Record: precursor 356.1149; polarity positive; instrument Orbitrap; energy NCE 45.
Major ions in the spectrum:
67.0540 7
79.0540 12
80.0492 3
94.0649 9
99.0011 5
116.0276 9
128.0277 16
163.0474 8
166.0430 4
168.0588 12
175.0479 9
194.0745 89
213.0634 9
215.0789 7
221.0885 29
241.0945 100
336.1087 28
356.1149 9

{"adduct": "[M+H]+", "formula": "C15H16F3N5S", "smiles": "Cc1nnc(N2CCC3CN(c4ccc(C(F)(F)F)cn4)CC32)s1"}
